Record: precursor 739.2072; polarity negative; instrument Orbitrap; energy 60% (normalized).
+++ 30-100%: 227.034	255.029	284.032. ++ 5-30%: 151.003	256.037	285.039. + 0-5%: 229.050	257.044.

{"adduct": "[M-H]-", "formula": "C33H40O19", "precursor_ion": "C33H39O19-", "diagnostic_ions": "151.003 = flavonoid A-ring RDA ion (1,3A-)", "smiles": "CC1OC(OCC2OC(Oc3c(-c4ccc(O)cc4)oc4cc(O)cc(O)c4c3=O)C(OC3OC(C)C(O)C(O)C3O)C(O)C2O)C(O)C(O)C1O", "name": "Clitorin", "reported_from": "Lysimachia nummularia, Lysimachia fortunei, Lysimachia christinae, Ginkgo biloba and others"}
